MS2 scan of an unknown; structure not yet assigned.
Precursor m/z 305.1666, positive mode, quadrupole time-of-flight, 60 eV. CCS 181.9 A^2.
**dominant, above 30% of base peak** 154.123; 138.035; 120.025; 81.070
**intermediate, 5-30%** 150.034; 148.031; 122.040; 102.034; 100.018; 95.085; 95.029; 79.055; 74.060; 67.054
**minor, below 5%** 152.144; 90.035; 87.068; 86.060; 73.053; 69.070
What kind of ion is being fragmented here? [M+H]+. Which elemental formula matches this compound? C17H21FN2O2. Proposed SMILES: CN(CC1CCCCC1)C(=O)COc1ccc(C#N)c(F)c1.
